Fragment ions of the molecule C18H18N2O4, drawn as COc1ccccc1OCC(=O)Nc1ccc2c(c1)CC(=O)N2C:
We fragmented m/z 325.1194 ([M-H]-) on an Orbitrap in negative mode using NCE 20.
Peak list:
mz,intensity,formula
123.044,50,C7H7O2-
201.066,21,C11H9N2O2-
265.096,32,C16H13N2O2-
267.112,98,C16H15N2O2-
293.092,15,C17H13N2O3-
325.118,100,C18H17N2O4-
